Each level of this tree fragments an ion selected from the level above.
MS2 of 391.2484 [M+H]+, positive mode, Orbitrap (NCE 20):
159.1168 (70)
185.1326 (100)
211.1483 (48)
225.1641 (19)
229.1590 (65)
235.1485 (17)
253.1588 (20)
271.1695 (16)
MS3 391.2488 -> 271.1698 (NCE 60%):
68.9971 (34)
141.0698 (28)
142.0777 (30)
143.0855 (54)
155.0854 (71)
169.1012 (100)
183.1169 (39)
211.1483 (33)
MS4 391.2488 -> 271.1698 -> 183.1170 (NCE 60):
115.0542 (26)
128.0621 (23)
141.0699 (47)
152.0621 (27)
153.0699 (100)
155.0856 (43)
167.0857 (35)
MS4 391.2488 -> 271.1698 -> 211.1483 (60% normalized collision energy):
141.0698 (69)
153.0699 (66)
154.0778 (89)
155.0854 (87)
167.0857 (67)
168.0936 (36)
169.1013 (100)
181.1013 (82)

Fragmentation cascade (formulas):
C23H35O5+ -(C5H12O3)-> C18H23O2+ -(C4H8O2)-> C14H15+
C23H35O5+ -(C5H12O3)-> C18H23O2+ -(C2H4O2)-> C16H19+
State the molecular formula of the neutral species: C23H34O5
What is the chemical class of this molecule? Lactones / Delta valerolactones
Annotation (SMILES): CCC(C)C(=O)OC1CCC=C2C=CC(C)C(CCC3CC(O)CC(=O)O3)C21
Name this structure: Mevastatin
Anyone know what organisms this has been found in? Penicillium javanicum, Penicillium citrinum, Penicillium aurantiogriseum
